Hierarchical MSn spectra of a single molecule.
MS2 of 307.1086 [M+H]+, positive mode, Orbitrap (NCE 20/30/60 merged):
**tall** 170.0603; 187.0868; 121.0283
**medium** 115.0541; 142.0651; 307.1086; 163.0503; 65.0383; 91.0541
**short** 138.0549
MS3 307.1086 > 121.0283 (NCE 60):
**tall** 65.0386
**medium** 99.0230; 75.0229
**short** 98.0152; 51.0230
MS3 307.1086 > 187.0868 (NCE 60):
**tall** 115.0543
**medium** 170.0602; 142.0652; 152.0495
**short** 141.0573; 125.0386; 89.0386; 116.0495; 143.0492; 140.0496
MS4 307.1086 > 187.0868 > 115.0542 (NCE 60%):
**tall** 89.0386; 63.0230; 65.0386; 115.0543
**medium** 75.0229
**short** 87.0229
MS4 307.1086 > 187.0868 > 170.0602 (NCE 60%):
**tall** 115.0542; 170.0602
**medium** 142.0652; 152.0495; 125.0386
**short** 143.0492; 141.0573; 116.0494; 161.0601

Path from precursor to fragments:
C18H15N2O3+ -(C11H10N2O)-> C7H5O2+
C18H15N2O3+ -(C7H4O2)-> C11H11N2O+ -(C2H4N2O)-> C9H7+
C18H15N2O3+ -(C7H4O2)-> C11H11N2O+ -(H3N)-> C11H8NO+
Q: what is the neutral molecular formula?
C18H14N2O3
Best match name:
HNASH
Structural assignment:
O=C(NN=Cc1c(O)ccc2ccccc12)c1ccccc1O
